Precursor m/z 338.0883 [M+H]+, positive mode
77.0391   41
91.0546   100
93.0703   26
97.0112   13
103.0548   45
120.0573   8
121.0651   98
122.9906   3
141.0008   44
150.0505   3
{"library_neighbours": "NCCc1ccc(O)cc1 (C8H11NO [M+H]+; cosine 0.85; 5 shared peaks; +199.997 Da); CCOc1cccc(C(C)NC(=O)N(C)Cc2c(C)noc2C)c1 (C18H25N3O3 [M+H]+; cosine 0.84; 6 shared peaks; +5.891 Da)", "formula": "C16H19NO3S2", "fragments": "141.0008 C6H5O2S+; 103.0548 C8H7+; 91.0546 C7H7+", "diagnostic_ions": "91.0546 = benzyl/tropylium; 77.0391 = phenyl", "rdbe": "8", "smiles": "CC(c1ccc(S(C)=O)cc1)N(C)Cc1csc(C(=O)O)c1", "name": "4-({[1-(4-methanesulfinylphenyl)ethyl](methyl)amino}methyl)thiophene-2-carboxylic acid", "instrument": "Bruker timsTOF Pro 2", "collision_energy": "60 eV", "ccs": "184.6"}
